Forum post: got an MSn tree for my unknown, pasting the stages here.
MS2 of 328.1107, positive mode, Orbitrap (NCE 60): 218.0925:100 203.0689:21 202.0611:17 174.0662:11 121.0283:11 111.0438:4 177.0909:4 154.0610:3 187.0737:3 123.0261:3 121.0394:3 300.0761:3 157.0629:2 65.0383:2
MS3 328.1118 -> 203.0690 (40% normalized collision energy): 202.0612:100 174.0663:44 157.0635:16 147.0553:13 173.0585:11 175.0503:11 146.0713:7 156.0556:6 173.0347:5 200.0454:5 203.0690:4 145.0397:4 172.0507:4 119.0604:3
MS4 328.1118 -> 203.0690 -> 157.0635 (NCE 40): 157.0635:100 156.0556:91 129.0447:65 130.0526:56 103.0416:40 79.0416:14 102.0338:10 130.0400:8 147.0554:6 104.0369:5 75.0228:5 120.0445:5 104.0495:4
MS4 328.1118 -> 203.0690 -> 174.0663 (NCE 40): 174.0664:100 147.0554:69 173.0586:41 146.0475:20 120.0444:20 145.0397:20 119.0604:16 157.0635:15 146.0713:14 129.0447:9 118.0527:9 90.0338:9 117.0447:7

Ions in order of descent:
C17H18N3O2S+ -(C7H9S)-> C10H9N3O2+ -(CH2O2)-> C9H7N3+
C17H18N3O2S+ -(C7H9S)-> C10H9N3O2+ -(CHO)-> C9H8N3O+
Adduct: [M+H]+
Chemical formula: C17H17N3O2S
Molecular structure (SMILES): COc1cc2ncnc(N3CCc4sccc4C3)c2cc1OC
